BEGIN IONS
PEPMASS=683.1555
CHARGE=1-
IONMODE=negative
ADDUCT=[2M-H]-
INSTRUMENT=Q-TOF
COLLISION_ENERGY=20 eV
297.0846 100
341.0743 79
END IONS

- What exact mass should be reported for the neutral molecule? 342.0816
- Assigned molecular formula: C18H12F2N2O3
- What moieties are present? carboxylic acid, amide, benzene ring, pyridine, aryl fluoride
- Putative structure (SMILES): O=C(NC(C(=O)O)c1ccc(F)c(F)c1)c1ccc2ncccc2c1
- Proposed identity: 2-(3,4-difluorophenyl)-2-[(quinolin-6-yl)formamido]acetic acid
